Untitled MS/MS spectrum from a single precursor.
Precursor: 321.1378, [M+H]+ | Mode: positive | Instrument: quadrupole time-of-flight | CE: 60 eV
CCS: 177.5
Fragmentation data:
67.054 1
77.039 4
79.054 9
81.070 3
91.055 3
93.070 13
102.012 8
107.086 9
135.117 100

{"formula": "C15H20N4O2S", "smiles": "C1C2CC3CC1CC(C(=O)NCC(=O)Nc1nncs1)(C2)C3"}
